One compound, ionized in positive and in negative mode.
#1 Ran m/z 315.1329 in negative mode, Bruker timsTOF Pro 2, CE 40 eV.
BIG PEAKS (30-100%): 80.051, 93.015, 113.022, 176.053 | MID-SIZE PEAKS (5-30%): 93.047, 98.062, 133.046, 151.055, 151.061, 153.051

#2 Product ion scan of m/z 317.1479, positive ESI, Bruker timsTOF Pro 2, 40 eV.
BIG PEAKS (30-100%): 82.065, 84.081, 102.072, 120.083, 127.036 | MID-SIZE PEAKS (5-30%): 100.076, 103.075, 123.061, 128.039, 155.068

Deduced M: 316.1402 from 315.1329 as [M-H]-, 316.1406 from 317.1479 as [M+H]+.
formula	C15H19F3N2O2
fragments	from the [M-H]- precursor, 153.051 C9H7F2-; 133.046 C9H6F-; 98.062 C5H8NO-; 93.015 C6H2F-; 80.051 C5H6N-
smiles	CCC(NC(=O)N1CC(F)CC1CO)c1ccc(F)cc1F
